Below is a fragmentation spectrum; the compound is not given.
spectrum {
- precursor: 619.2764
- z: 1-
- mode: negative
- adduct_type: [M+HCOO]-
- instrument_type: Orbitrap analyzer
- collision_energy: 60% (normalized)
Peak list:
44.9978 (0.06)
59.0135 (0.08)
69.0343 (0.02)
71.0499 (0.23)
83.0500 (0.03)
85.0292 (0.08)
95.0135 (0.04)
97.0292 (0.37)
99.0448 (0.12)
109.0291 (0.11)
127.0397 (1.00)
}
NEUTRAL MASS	574.2778
PRECURSOR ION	C32H43O12-
FRAGMENTS	127.0397 C6H7O3-; 109.0291 C6H5O2-; 99.0448 C5H7O2-; 97.0292 C5H5O2-; 85.0292 C4H5O2-; 71.0499 C4H7O-; 59.0135 C2H3O2-; 44.9978 CHO2-
DIAGNOSTIC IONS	59.0135 = acetate or sugar cross-ring ion
FORMULA	C31H42O10
RDBE	11
CLASS	Steroids and steroid derivatives / Steroid lactones
NP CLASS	Terpenoids / Steroids
GROUPS	ester, lactone, aldehyde, alcohol, steroid-type tetracycle
SMILES	CC(=O)OC1CC(C)OC2OC3CC4CCC5C(CCC6(C)C(C7=CC(=O)OC7)CCC56O)C4(C=O)CC3OC12O
NAME	Asclepin
